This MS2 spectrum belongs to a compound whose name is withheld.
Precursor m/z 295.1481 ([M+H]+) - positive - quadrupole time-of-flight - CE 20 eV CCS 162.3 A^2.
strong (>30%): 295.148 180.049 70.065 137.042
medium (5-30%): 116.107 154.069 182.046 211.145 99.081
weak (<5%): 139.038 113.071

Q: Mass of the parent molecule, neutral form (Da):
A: 294.1402
Q: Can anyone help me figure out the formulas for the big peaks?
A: 180.049 C9H10NOS+; 137.042 C8H9S+; 70.065 C4H8N+
Q: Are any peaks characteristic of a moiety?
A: 70.065 = pyrrolinium (proline/pyrrolidine immonium)
Q: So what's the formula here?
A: C15H22N2O2S
Q: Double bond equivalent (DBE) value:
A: 6
Q: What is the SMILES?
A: CC(NC(=O)N1CCCC1c1cccs1)C1CCCO1
Q: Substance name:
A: N-[1-(oxolan-2-yl)ethyl]-2-(thiophen-2-yl)pyrrolidine-1-carboxamide
